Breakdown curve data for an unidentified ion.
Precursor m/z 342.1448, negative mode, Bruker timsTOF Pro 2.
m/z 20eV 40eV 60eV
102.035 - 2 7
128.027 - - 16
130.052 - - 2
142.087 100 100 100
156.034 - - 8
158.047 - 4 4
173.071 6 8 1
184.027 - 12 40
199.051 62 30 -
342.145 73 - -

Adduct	[M-H]-
Fragments	199.051 C11H7N2O2-, 184.027 C10H4N2O2-, 142.087 C7H12NO2-
Formula	C18H21N3O4
Smiles	CC1CC(C(=O)O)CN(C(=O)Cc2nn(C)c(=O)c3ccccc23)C1
